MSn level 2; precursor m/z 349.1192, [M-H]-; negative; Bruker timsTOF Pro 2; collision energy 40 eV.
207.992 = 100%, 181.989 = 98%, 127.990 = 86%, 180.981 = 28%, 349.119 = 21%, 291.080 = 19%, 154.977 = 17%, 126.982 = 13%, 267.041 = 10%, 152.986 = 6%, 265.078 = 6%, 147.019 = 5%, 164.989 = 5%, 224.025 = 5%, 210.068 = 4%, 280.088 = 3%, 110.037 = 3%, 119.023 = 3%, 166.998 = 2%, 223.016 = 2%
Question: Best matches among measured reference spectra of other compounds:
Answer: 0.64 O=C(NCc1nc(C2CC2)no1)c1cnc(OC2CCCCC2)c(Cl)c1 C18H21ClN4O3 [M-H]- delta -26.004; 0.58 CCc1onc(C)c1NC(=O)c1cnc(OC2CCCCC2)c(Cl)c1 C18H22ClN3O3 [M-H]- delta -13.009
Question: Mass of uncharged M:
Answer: 350.1258
Question: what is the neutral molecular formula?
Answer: C15H19ClN6O2
Question: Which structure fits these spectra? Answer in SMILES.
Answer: Cn1nnnc1CNC(=O)c1cnc(OC2CCCCC2)c(Cl)c1
Question: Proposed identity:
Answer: 5-chloro-6-(cyclohexyloxy)-N-[(1-methyl-1H-1,2,3,4-tetrazol-5-yl)methyl]pyridine-3-carboxamide
